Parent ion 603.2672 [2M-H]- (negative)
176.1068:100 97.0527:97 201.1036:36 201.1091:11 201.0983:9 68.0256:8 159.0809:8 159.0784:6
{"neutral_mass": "302.1379", "formula": "C15H18N4O3", "fragments": "176.1068 C11H14NO-; 159.0809 C11H11O-; 97.0527 C3H5N4-; 68.0256 C2H2N3-", "smiles": "C(C(=O)O)n1cnc(NC(=O)CC(C)(C)c2ccccc2)n1", "name": "2-[3-(3-methyl-3-phenylbutanamido)-1H-1,2,4-triazol-1-yl]acetic acid", "instrument": "Bruker timsTOF Pro 2", "collision_energy": "60 eV", "ccs": "245.3"}
